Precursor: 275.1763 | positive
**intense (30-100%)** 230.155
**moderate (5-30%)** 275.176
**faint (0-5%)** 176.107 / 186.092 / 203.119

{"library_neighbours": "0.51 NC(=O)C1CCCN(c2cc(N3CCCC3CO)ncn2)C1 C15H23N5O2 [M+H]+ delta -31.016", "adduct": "[M+H]+", "formula": "C16H22N2O2", "smiles": "NC(=O)C1Cc2ccccc2CN1CCOC1CCC1", "instrument": "Bruker timsTOF Pro 2", "collision_energy": "20 eV", "ccs": "164.6"}
